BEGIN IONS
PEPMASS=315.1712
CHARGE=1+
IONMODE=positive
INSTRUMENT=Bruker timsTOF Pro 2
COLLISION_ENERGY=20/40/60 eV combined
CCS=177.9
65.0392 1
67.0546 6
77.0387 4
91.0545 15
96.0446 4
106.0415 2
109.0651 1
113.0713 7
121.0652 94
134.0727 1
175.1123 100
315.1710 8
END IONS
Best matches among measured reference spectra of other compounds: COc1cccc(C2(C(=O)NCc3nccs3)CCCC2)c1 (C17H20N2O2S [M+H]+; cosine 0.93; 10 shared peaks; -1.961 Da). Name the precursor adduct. [M+H]+. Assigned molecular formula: C18H22N2O3. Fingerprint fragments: 77.0387 = phenyl. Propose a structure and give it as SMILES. COc1cccc(C2(C(=O)NCc3cc(C)no3)CCCC2)c1.
